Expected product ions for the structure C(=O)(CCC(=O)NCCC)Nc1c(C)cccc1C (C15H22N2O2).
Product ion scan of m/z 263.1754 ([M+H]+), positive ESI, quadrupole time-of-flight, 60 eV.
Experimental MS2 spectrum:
Large [above 30% of base peak] | 77.039 79.055 103.054 105.070
Medium [5-30%] | 95.085 115.053 120.081 144.082
